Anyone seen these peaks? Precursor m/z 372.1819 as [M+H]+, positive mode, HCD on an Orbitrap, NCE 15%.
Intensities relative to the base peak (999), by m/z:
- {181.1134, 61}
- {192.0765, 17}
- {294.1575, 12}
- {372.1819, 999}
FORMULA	C19H22FN5O2
PRECURSOR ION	C19H23FN5O2+
FRAGMENTS	181.1134 C10H14FN2+
SMILES	O=C1NCCCc2nn(CC(=O)N3CCN(c4ccccc4F)CC3)cc21
